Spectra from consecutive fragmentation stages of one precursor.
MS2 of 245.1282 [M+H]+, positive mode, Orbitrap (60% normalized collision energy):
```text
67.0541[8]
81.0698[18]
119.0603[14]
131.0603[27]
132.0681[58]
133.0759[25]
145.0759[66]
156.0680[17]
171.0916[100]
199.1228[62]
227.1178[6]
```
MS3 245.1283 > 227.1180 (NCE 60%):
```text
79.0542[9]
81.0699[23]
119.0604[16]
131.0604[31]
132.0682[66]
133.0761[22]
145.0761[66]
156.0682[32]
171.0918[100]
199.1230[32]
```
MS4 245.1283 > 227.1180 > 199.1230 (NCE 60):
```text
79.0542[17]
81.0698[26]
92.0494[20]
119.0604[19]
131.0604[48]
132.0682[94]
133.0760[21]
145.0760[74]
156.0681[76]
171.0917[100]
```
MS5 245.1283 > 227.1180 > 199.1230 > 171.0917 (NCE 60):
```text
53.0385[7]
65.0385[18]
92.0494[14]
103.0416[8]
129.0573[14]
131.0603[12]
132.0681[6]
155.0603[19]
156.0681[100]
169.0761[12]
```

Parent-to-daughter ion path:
C14H17N2O2+ -(H2O)-> C14H15N2O+ -(CO)-> C13H15N2+ -(C2H4)-> C11H11N2+
1. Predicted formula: C14H16N2O2
2. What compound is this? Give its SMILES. C1(C(=O)O)CCCCC1c1nc2ccccc2[nH]1
